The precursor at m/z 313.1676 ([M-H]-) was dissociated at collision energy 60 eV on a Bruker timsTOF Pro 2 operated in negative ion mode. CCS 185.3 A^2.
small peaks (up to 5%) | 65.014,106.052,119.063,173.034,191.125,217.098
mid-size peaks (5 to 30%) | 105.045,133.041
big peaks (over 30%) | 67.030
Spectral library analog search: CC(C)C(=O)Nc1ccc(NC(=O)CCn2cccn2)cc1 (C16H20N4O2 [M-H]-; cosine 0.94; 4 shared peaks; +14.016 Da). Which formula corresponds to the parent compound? C17H22N4O2. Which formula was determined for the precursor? C17H21N4O2-. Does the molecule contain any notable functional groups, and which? amide; benzene ring; pyrazole. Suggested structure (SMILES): CC(C)CC(=O)Nc1ccc(NC(=O)CCn2cccn2)cc1.
